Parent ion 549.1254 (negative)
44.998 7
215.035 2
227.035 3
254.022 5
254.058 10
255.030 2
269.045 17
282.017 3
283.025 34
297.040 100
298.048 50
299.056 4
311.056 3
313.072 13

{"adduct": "[M+HCOO]-", "candidate_formulas": "C24H24O12 (+0.8 ppm), C17H27ClF6N2O4S (-2.4 ppm), C32H22FO3P (-3.7 ppm); 258 CHNOPSFCl formulas within 5 ppm", "formula": "C24H24O12", "fragments": "313.072 C17H13O6-, 298.048 C16H10O6-, 297.040 C16H9O6-, 269.045 C15H9O5-, 254.058 C15H10O4-", "class": "Phenylpropanoids and polyketides > Flavonoids", "np_class": "Shikimates and Phenylpropanoids / Flavonoids / Flavones", "name": "Comanthosid A", "smiles": "COC(=O)C1OC(Oc2cc3oc(-c4ccc(OC)cc4)cc(=O)c3c(O)c2OC)C(O)C(O)C1O", "reported_from": "Comanthosphace japonica", "instrument": "Orbitrap ID-X", "collision_energy": "NCE 60"}
